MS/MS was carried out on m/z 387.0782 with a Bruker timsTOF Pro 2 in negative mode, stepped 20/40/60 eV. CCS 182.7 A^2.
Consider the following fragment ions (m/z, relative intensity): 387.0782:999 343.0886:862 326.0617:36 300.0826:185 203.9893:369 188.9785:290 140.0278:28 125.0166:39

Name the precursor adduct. [M-H]-
Which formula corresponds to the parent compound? C16H21ClN2O5S
Give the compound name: 3-{[4-(carbamoylmethyl)azepan-1-yl]sulfonyl}-5-chloro-4-methylbenzoic acid
Canonical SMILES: Cc1c(Cl)cc(C(=O)O)cc1S(=O)(=O)N1CCCC(CC(N)=O)CC1
